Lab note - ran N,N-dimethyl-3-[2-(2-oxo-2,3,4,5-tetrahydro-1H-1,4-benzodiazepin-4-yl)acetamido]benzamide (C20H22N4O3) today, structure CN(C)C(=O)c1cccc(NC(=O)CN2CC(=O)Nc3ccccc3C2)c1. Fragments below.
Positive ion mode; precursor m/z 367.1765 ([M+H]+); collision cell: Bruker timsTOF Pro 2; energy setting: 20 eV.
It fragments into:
mz|relative abundance
106.066|1.000
118.066|0.026
147.092|0.316
175.087|0.309
234.124|0.071
322.120|0.217
339.183|0.343
367.178|0.357
CCS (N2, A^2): 184.7
